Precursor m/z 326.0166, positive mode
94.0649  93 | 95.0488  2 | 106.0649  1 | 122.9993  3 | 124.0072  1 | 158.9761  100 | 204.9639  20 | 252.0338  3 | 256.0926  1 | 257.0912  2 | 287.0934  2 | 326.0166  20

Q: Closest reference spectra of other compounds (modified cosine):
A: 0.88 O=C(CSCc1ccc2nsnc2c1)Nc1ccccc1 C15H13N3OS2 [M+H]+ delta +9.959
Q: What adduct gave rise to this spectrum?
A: [M+H]+
Q: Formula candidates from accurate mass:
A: C8H6F3N5O4S (+0.2 ppm), C15H13Cl2NOS (-0.5 ppm), C11H3ClF3N7 (+0.8 ppm), C17H6F2NO2P (-3.4 ppm), C9H8FNO11 (+3.6 ppm); 44 CHNOPSFCl formulas within 5 ppm
Q: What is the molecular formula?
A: C15H13Cl2NOS
Q: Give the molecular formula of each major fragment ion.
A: 204.9639 C8H7Cl2S+, 158.9761 C7H5Cl2+, 122.9993 C7H4Cl+, 94.0649 C6H8N+
Q: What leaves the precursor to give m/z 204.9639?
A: C7H7NO
Q: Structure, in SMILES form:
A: O=C(CSCc1c(Cl)cccc1Cl)Nc1ccccc1
Q: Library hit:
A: 2-[(2,6-dichlorobenzyl)sulfanyl]-N-phenylacetamide
Q: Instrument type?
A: Orbitrap ID-X
Q: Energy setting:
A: NCE 15/20/60 merged
